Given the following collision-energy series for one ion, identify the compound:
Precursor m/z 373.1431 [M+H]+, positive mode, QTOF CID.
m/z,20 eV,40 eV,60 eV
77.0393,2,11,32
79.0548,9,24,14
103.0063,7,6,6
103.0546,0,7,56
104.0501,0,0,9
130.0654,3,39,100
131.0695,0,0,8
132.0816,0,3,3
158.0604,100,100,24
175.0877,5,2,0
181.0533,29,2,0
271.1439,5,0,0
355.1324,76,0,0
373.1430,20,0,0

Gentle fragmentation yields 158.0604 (C10H8NO+) as the main ion, while stronger fragmentation makes 130.0654 (C9H8N+) the main ion.
1. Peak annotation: 355.1324 C19H20ClN4O+; 181.0533 C9H10ClN2+; 158.0604 C10H8NO+; 130.0654 C9H8N+; 103.0546 C8H7+; 79.0548 C6H7+; 77.0393 C6H5+
2. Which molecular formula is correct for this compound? C19H21ClN4O2
3. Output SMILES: Cc1cc(C#N)cc(C)c1C(=O)NC1CC(Cn2cc(Cl)cn2)CC1O
